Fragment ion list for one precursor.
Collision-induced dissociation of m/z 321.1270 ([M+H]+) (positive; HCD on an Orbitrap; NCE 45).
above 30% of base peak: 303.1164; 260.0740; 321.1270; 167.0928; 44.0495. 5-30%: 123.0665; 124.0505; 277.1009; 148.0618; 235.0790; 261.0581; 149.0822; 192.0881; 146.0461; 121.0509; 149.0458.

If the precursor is [M+H]+, then M = 321.1270 - 1.0073 = 320.1197 Da.
30 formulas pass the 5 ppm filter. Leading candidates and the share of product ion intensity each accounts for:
C14H14F2N6O 0.0 ppm, 100%
C9H20N8OS2 -1.3 ppm, 74%
C10H21N6O2PS +4.0 ppm, 69%
Fragment-based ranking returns C14H14F2N6O; error = 0.0 ppm, RDBE = 10.
MS2 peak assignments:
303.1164 C14H13F2N6+, loss of water (H2O)
277.1009 C12H11F2N6+, loss of C2H4O
260.0740 C12H8F2N5+, loss of C2H7NO
192.0881 C8H10N5O+, loss of C6H5F2N
148.0618 C6H6N5+, loss of C8H9F2NO
146.0461 C6H4N5+, loss of C8H11F2NO
44.0495 C2H6N+, loss of C12H9F2N5O
The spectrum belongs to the C14H14F2N6O compound Cn1ncc2c(NCCO)nc(Nc3ccc(F)c(F)c3)nc21.
